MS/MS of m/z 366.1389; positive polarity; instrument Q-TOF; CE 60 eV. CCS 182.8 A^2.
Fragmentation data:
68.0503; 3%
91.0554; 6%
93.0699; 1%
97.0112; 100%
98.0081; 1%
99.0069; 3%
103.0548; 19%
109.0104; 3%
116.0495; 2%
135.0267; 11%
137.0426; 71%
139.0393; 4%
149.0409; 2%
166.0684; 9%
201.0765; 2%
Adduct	[M+H]+
Neutral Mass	365.1310
Formula	C19H19N5OS
Rdbe	13
Groups	tertiary amine, benzene ring, pyrrolidine, thiophene, pyrimidine
Smiles	Cn1c(=O)c2ccccc2n2c(CN3CCCC3c3ccsc3)nnc12
Name	4-methyl-1-{[2-(thiophen-3-yl)pyrrolidin-1-yl]methyl}-4H,5H-[1,2,4]triazolo[4,3-a]quinazolin-5-one
